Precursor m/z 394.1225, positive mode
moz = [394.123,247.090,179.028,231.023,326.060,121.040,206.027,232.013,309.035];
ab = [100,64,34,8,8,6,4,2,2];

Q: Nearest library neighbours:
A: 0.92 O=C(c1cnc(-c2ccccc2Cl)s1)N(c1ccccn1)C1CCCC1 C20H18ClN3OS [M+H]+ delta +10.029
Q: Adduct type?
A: [M+H]+
Q: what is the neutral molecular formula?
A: C21H19N3O3S
Q: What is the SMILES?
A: O=C(c1cnc(-c2ccc3c(c2)OCO3)s1)N(c1ccccn1)C1CCCC1
Q: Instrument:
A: Bruker timsTOF Pro 2
Q: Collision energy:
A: 20 eV
Q: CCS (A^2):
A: 197.1
